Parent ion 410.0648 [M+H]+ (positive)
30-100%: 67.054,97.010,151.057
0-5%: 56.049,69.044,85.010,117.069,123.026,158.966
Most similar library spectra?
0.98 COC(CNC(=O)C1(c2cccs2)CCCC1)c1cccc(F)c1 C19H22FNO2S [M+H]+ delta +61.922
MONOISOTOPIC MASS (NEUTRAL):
409.0573
Formulas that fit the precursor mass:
C19H20ClNO3S2 (+0.5 ppm), C18H12FN7S2 (-1.1 ppm), C17H16F5NOS2 (-4.5 ppm), C22H11ClF3N3 (-4.5 ppm); 113 CHNOPSFCl formulas within 5 ppm
What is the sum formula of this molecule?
C19H20ClNO3S2
Can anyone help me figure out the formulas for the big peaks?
151.057 C9H11S+, 97.010 C5H5S+, 67.054 C5H7+
Structure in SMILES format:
O=C(N1CC(S(=O)(=O)c2ccc(Cl)cc2)C1)C1(c2cccs2)CCCC1
Instrument:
Orbitrap ID-X
Which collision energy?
NCE 60
